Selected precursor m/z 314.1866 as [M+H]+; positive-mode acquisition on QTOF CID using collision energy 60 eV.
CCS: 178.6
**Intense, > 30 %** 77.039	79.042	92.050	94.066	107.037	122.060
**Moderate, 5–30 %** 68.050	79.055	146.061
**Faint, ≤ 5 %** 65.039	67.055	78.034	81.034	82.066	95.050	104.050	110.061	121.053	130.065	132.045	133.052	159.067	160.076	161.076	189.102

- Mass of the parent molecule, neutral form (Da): 313.1790
- Deduce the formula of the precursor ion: C18H24N3O2+
- Assigned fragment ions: 122.060 C7H8NO+; 107.037 C6H5NO+; 94.066 C6H8N+; 79.042 C5H5N+; 77.039 C6H5+
- Give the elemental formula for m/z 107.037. C6H5NO+
- Neutral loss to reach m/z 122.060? C11H16N2O
- What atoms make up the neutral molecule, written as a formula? C18H23N3O2
- Rings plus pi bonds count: 9
- What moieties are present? methoxy, tertiary amine, pyridine, piperidine
- Any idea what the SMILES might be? COc1cccc(CN2CCC(Oc3ncccc3C)CC2)n1
